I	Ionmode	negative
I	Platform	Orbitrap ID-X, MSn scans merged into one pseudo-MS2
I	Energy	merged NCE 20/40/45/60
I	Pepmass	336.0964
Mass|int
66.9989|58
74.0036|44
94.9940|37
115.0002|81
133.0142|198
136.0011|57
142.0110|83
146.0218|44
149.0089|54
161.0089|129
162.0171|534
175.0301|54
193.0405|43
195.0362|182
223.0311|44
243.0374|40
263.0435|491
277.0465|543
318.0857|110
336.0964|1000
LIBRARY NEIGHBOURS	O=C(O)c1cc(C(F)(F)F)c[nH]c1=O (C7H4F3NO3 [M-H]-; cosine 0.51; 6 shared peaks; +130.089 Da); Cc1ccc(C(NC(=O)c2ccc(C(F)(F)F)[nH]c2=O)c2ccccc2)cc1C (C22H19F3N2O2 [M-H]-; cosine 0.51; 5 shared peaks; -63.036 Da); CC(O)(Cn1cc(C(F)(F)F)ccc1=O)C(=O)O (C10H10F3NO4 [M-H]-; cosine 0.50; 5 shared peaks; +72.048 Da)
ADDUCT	[M-H]-
CANDIDATE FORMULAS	C16H14F3N3O2 (-0.4 ppm), C10H22ClF2N3O3S (-0.5 ppm), C9H14F3N9S (-2.4 ppm); 38 CHNOPSFCl formulas within 5 ppm
FORMULA	C16H14F3N3O2
FRAGMENTS	318.0857 C16H11F3N3O-, 162.0171 C6H3F3NO-, 161.0089 C6H2F3NO-, 146.0218 C6H3F3N-, 142.0110 C6H2F2NO-, 133.0142 C5H2F3N-, 74.0036 C5N-
RDBE	10
SMILES	O=C(c1cc(C(F)(F)F)c[nH]c1=O)N(Cc1ccccn1)C1CC1
